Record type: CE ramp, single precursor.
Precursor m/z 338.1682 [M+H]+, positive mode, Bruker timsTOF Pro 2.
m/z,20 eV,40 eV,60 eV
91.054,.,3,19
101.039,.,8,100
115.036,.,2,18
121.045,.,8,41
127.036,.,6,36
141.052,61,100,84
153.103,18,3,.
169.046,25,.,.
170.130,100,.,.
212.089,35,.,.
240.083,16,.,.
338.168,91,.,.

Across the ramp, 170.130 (C8H16N3O+) is the base peak at the low end and 101.039 (C8H5+) at the high end.
{"formula": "C17H21F2N3O2", "smiles": "CC(NC(=O)CCc1cccc(F)c1F)c1nc(C(C)(C)C)no1"}
